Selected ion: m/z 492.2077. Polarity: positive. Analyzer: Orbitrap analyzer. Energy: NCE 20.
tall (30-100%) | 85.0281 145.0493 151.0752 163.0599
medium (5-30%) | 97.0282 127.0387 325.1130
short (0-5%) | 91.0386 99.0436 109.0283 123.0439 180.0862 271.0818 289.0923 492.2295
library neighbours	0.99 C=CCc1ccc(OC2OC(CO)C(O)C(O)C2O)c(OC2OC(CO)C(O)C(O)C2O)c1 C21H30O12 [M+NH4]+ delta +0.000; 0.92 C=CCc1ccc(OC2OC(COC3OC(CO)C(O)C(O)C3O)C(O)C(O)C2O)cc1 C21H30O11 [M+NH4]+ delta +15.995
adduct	[M+NH4]+
neutral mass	474.1737
formula	C21H30O12
fragments	325.1130 C12H21O10+; 163.0599 C6H11O5+; 151.0752 C9H11O2+; 145.0493 C6H9O4+; 127.0387 C6H7O3+; 97.0282 C5H5O2+; 91.0386 C3H7O3+; 85.0281 C4H5O2+
class	Organic oxygen compounds > Organooxygen compounds > Carbohydrates and carbohydrate conjugates
smiles	C=CCc1ccc(OC2OC(COC3OC(CO)C(O)C(O)C3O)C(O)C(O)C2O)c(O)c1
